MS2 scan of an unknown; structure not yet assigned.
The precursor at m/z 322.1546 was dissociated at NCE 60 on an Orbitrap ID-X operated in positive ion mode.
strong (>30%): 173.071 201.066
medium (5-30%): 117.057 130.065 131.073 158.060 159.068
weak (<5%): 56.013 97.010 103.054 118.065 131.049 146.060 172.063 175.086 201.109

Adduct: [M+H]+
Formula: C19H19N3O2
Groups: urea; benzene ring; pyridine; furan
Smiles: c1cc(-c2ccco2)ncc1CNC(=O)NCCc1ccccc1
